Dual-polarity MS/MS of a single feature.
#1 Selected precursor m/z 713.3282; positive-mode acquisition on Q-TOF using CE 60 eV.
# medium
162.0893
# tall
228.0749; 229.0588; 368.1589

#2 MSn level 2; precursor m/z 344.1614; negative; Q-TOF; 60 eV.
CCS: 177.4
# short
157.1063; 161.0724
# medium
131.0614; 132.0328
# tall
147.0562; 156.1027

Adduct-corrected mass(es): 345.1695 from 713.3282 as [2M+Na]+, 345.1687 from 344.1614 as [M-H]-.
{"formula": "C18H23N3O4", "fragments": "from the [M-H]- precursor, 156.1027 C8H14NO2-, 147.0562 C8H7N2O-, 132.0328 C7H4N2O-, 131.0614 C8H7N2-", "smiles": "Cn1c(=O)n(CC(=O)NC2(C)CCCCC2C(=O)O)c2ccccc21"}
